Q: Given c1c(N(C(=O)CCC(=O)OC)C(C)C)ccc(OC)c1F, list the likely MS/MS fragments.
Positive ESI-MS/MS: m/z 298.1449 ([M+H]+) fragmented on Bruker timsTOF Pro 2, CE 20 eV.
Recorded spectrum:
266.1191:100 224.0723:97 115.0393:49 184.1141:12 298.1463:7 87.0444:3 142.0670:3 196.0771:3
